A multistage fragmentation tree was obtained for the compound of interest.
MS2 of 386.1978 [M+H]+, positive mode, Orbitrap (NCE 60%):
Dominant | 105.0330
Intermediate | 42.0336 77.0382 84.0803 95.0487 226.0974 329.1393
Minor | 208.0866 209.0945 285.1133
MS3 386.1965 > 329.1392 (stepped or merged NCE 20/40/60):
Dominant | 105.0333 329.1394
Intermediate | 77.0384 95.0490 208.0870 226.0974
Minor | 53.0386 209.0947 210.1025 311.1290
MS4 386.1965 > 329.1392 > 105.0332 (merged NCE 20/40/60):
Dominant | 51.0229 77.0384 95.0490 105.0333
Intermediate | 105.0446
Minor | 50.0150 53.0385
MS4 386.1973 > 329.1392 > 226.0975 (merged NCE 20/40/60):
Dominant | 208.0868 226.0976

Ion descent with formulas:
C23H24N5O+ -(C3H7N)-> C20H17N4O+
Question: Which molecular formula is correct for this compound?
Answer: C23H23N5O
Question: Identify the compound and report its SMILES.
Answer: Cc1ccc2nc(N3CCN(C)CC3)c(-c3noc(-c4ccccc4)n3)cc2c1
